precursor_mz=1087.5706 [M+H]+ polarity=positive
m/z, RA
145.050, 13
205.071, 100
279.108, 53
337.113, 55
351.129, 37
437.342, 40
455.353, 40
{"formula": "C54H86O22", "precursor_ion": "C54H87O22+", "class": "Lipids and lipid-like molecules > Prenol lipids > Terpene glycosides", "smiles": "O(C1OCC(O)C(O)C1OC1OC(C)C(OC2OCC(O)C(OC(C)=O)C2O)C(O)C1O)C1C(OC2CCC3(C)C(CCC4(C)C3CC=C3C5CC(C)(C)CCC5(C(=O)O)CCC34C)C2(C)CO)OC(CO)C(O)C1O", "instrument": "Orbitrap ID-X", "collision_energy": "15% (normalized)"}
